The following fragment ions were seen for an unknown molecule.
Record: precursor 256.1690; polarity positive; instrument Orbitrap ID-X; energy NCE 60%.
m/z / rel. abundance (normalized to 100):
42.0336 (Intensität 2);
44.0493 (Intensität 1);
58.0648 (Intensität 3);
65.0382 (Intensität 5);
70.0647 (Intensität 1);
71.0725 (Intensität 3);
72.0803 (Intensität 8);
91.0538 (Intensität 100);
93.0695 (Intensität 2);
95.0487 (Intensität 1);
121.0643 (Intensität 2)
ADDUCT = [M]+
PRECURSOR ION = C17H22NO+
DIAGNOSTIC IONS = 91.0538 = benzyl/tropylium, 58.0648 = dimethyliminium
FORMULA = C17H22NO+
CLASS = Phenylmethylamines
SMILES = C[N+](C)(CCOc1ccccc1)Cc1ccccc1
NAME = Bephenium
